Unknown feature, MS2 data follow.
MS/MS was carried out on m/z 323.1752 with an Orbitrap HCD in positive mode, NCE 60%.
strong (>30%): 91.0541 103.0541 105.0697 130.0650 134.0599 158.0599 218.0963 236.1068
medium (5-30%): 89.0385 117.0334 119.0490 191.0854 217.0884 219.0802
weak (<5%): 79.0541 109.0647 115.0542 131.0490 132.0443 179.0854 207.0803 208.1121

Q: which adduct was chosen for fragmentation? [M+H]+. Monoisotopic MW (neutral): 322.1681. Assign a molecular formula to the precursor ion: C20H23N2O2+. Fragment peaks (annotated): 236.1068 C16H14NO+; 105.0697 C8H9+; 91.0541 C7H7+. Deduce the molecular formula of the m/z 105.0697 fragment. C8H9+. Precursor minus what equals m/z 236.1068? C4H9NO. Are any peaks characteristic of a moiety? 91.0541 = benzyl/tropylium. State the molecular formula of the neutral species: C20H22N2O2. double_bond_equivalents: 11. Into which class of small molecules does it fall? Carboxylic acids and derivatives / Amino acids, peptides, and analogues. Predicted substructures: amide, lactam, benzene ring. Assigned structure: C1c2ccccc2C(=O)N1C(Cc1ccccc1)C(=O)NC(C)C.
